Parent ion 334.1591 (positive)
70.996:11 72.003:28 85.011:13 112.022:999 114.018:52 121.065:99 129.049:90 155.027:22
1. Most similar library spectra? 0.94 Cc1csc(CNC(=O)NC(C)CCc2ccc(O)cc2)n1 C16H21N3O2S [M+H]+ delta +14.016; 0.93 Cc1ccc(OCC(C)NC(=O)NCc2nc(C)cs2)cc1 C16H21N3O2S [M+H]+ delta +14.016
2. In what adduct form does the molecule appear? [M+H]+
3. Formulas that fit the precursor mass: C17H20F5N (+0.7 ppm), C11H22F3N3O5 (+2.0 ppm), C17H23N3O2S (+2.2 ppm), C12H23F4N3OS (+6.1 ppm); 47 CHNOPSFCl formulas within 10 ppm
4. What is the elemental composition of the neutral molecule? C17H23N3O2S
5. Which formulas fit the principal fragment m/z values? 129.049 C5H9N2S+, 121.065 C8H9O+, 112.022 C5H6NS+
6. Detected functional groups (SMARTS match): methoxy; urea; benzene ring; thiazole
7. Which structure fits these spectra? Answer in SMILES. COc1ccc(CCC(C)NC(=O)NCc2nc(C)cs2)cc1
8. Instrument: Bruker timsTOF Pro 2
9. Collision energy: 40 eV
10. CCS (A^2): 174.9
